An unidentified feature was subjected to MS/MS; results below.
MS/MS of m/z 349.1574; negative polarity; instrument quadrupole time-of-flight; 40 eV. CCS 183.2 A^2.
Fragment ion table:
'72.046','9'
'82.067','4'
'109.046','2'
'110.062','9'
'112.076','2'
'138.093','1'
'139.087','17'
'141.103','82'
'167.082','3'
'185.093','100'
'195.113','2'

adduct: [M-H]-
precursor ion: C18H22FN2O4-
fragments: 185.093 C8H13N2O3-, 167.082 C8H11N2O2-, 141.103 C7H13N2O-, 139.087 C7H11N2O-, 110.062 C6H8NO-, 82.067 C5H8N-, 72.046 C3H6NO-
formula: C18H23FN2O4
smiles: CNC(=O)C1CCC(C(=O)O)N(C(=O)CCCc2ccc(F)cc2)C1
